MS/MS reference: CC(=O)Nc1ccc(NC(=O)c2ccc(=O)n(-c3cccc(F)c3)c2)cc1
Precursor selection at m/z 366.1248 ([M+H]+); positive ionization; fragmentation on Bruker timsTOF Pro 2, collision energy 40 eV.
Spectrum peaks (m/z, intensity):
strong (>30%): 188.051 216.046
medium (5-30%): 160.056 190.067 306.104 324.115 348.115
weak (<5%): 133.045 148.056 278.109 320.120 366.125
CCS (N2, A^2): 181.4
